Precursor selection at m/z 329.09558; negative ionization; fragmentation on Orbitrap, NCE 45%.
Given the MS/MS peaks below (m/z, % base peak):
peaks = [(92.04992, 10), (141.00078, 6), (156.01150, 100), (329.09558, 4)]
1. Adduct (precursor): [M-H]-
2. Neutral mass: 330.1038
3. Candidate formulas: C13H22F3O2PS (-0.5 ppm), C17H21ClF2S (+2.4 ppm), C17H18N2O3S (-2.9 ppm), C9H20ClFN6O2S (-3.8 ppm), C15H17F3N2OS (+4.5 ppm); 39 CHNOPSFCl formulas within 5 ppm
4. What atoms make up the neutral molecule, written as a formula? C17H18N2O3S
5. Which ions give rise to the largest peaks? 156.01150 C6H6NO2S-; 141.00078 C6H5O2S-; 92.04992 C6H6N-
6. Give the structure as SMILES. O=C1CC(CNS(=O)(=O)c2ccccc2)CN1c1ccccc1
